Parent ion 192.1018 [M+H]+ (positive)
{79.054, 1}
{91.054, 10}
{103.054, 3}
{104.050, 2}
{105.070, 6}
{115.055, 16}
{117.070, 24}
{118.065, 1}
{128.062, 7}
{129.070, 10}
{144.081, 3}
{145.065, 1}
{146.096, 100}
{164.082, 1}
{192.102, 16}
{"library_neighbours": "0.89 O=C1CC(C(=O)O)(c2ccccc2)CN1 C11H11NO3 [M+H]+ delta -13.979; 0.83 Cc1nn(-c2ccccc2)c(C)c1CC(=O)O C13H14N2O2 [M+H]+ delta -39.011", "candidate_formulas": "C11H13NO2 (-0.6 ppm), C6H14ClN5 (+3.9 ppm)", "formula": "C11H13NO2", "neutral_losses": "CH2O2 (formic acid (or H2O + CO)) to 146.096; C2H5NO2 (glycine) to 117.070", "diagnostic_ions": "91.054 = benzyl/tropylium", "smiles": "O=C(O)C1NCCC1c1ccccc1", "name": "3-phenylpyrrolidine-2-carboxylic Acid", "instrument": "Orbitrap ID-X", "collision_energy": "merged NCE 20/30/60"}
